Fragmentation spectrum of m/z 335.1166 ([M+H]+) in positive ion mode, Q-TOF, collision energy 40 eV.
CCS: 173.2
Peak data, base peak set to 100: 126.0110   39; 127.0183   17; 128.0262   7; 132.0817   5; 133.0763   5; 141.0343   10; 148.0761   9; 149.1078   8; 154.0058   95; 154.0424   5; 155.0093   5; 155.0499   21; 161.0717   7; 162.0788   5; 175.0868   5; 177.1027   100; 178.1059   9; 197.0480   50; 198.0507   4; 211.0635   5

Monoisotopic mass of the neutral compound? 334.1084
State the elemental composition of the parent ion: C17H20ClN2O3+
Peak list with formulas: 197.0480 C9H10ClN2O+; 177.1027 C10H13N2O+; 161.0717 C9H9N2O+; 154.0058 C7H5ClNO+; 149.1078 C9H13N2+; 148.0761 C9H10NO+; 128.0262 C6H7ClN+; 126.0110 C6H5ClN+
The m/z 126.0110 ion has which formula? C6H5ClN+
Q: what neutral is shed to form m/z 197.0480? C8H10O2
Deduce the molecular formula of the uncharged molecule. C17H19ClN2O3
How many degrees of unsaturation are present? 9
Please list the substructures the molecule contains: amide; methoxy; benzene ring; pyridine; aryl chloride
Please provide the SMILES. COc1ccccc1OC(C)CNC(=O)c1c(Cl)ccnc1C
